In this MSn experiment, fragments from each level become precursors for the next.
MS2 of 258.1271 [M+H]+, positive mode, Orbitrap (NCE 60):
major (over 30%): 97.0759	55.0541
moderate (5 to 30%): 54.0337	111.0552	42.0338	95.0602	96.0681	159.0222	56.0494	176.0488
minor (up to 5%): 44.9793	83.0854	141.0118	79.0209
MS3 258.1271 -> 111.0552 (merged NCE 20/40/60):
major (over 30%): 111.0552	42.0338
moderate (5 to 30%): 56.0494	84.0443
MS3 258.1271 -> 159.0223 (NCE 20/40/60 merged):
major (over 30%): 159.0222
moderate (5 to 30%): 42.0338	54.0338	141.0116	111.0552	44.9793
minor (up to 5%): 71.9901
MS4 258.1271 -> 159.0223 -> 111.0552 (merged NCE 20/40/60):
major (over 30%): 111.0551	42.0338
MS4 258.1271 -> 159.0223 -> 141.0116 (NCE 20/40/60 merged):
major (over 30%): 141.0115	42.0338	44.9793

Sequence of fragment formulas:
C11H20N3O2S+ -(C6H13N)-> C5H7N2O2S+ -(OS)-> C5H7N2O+
C11H20N3O2S+ -(C6H13N)-> C5H7N2O2S+ -(H2O)-> C5H5N2OS+
1. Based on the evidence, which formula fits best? C11H19N3O2S
2. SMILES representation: Cc1n[nH]c(C)c1S(=O)(=O)NCC1CCCC1
